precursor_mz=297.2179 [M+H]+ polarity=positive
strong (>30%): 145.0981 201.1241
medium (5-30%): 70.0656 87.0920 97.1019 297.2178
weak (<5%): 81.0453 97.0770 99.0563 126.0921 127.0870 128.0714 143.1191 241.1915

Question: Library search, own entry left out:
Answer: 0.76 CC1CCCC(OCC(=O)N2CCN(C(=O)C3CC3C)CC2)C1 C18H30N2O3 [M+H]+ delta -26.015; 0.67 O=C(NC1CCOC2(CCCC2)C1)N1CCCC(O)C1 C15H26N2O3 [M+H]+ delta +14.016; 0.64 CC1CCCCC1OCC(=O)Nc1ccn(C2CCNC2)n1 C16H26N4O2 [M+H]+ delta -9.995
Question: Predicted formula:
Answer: C16H28N2O3
Question: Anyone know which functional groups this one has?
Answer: amide; pyrrolidine
Question: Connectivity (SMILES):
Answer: O=C(CC)N1CCC(NC(=O)COC2CCCC(C)C2)C1
Question: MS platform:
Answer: Bruker timsTOF Pro 2
Question: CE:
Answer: 20/40/60 eV combined
Question: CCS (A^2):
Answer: 182.2
